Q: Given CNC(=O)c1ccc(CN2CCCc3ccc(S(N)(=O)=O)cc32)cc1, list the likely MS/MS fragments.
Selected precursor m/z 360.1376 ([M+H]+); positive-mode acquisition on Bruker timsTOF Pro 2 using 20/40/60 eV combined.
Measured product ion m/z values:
m/e,int
91.0546,8
120.0812,11
131.0736,10
132.0814,100
148.0763,17
265.1341,56
279.1501,68
360.1383,28
